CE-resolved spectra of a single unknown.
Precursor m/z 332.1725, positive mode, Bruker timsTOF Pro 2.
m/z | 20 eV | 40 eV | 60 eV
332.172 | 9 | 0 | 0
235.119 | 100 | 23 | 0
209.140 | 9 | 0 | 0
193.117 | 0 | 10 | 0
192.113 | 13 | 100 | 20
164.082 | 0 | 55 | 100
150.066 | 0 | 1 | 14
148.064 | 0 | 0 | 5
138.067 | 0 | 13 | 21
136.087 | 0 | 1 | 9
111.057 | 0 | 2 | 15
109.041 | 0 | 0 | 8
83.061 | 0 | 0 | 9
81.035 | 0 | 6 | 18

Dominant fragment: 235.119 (C11H15N4O2+) at low energy, 164.082 (C8H10N3O+) at high energy.
- How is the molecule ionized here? [M+H]+
- Assigned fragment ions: 235.119 C11H15N4O2+; 192.113 C10H14N3O+; 164.082 C8H10N3O+; 150.066 C7H8N3O+; 138.067 C6H8N3O+; 111.057 C5H7N2O+; 81.035 C5H5O+
- What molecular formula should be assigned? C16H21N5O3
- Putative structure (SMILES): Cn1ccnc(N2CCCC(NC(=O)NCc3ccoc3)C2)c1=O
